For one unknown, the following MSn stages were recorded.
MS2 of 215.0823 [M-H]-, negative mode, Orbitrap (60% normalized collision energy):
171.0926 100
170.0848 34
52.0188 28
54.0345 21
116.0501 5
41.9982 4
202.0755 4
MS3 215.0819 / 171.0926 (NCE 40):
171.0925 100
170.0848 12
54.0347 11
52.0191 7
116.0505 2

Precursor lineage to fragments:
C12H11N2O2-, minus CO2 gives C11H11N2-
Formula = C12H12N2O2
Smiles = Cc1cccc(-c2nc(C(=O)O)c(C)[nH]2)c1
Name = 5-methyl-2-(3-methylphenyl)-1H-imidazole-4-carboxylic acid
